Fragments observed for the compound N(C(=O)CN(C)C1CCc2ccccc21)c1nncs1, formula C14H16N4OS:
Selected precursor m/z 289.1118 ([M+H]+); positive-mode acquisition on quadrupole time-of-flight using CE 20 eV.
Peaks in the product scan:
173.050 100 C5H9N4OS+
117.071 60 C9H9+
102.013 23 C2H4N3S+
175.046 7
289.112 3 C14H17N4OS+
Collision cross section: 164.9
